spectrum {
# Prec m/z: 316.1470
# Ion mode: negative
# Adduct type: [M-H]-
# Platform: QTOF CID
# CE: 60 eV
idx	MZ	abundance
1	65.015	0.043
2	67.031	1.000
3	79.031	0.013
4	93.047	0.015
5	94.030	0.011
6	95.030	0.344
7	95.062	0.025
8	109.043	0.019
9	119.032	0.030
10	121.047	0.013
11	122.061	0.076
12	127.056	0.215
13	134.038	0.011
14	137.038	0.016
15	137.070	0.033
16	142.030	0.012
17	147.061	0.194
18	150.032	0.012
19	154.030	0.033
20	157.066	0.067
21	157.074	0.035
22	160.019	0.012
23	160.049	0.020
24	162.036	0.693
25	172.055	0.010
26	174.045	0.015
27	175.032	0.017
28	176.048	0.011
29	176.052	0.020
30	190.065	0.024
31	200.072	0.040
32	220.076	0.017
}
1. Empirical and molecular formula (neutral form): C17H20FN3O2
2. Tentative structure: CC(C(=O)NC1(c2ccc(F)cc2)CCOCC1)n1cccn1
